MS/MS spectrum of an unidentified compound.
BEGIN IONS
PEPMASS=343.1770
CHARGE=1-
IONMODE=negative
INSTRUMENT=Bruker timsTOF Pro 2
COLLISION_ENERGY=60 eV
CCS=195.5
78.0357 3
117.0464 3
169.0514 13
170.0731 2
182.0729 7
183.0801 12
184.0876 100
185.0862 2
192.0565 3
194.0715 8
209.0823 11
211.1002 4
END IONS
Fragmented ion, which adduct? [M-H]-. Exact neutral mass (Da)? 344.1848. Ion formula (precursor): C18H23N4O3-. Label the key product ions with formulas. 209.0823 C12H9N4-; 194.0715 C12H8N3-; 184.0876 C11H10N3-; 182.0729 C11H8N3-; 169.0514 C9H5N4-. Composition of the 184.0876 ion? C11H10N3-. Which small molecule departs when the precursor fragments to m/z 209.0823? C6H14O3. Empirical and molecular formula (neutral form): C18H24N4O3. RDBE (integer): 9. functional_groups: amide, alcohol, methoxy, pyridine, pyrrolidine, imidazole. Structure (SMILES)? COC1CC(c2nc(-c3cccnc3)c[nH]2)N(C(=O)CC(C)(C)O)C1.
